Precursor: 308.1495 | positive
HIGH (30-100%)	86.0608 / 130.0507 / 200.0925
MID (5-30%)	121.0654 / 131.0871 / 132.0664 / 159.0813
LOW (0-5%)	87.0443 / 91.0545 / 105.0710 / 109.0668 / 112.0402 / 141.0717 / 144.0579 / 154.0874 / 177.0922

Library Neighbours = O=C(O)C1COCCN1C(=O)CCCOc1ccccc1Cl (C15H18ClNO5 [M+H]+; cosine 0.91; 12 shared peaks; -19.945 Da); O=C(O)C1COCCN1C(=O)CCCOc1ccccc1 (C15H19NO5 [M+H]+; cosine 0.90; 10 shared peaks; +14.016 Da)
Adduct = [M+H]+
Formula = C16H21NO5
Precursor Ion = C16H22NO5+
Name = 4-[4-(2-methylphenoxy)butanoyl]morpholine-3-carboxylic acid
Smiles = Cc1ccccc1OCCCC(=O)N1CCOCC1C(=O)O
Instrument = Bruker timsTOF Pro 2
Collision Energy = 40 eV
Ccs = 172.9
